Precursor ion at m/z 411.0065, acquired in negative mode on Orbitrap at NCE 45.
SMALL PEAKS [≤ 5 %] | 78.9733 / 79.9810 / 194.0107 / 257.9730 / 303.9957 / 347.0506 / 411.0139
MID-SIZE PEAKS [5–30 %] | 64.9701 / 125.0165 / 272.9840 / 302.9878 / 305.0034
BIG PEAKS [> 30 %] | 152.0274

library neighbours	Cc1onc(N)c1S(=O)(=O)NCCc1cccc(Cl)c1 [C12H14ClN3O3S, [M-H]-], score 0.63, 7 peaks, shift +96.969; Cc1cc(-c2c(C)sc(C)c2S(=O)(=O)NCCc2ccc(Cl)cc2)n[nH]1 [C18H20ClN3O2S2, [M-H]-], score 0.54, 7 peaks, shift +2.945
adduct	[M-H]-
neutral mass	412.0141
formula	C17H17ClN2O2S3
precursor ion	C17H16ClN2O2S3-
fragments	194.0107 C9H8NS2-; 152.0274 C8H7ClN-; 125.0165 C7H6Cl-; 79.9810 H2NO2S-; 64.9701 HO2S-
smiles	Cc1csc(-c2cc(S(=O)(=O)NCCc3ccc(Cl)cc3)c(C)s2)n1
name	N-[2-(4-chlorophenyl)ethyl]-2-methyl-5-(4-methyl-1,3-thiazol-2-yl)thiophene-3-sulfonamide
